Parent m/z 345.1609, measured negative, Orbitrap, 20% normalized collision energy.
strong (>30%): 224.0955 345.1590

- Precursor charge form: [M-H]-
- Candidate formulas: C22H22N2O2 (+0.1 ppm), C16H27ClF4O (-1.4 ppm), C15H22N8S (-1.8 ppm), C12H28FN2O6P (+3.7 ppm); 25 CHNOPSFCl formulas within 5 ppm
- Identify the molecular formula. C22H22N2O2
- What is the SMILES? Cc1ccc(OCc2ccc(C(=O)NCc3cccnc3)cc2)cc1C
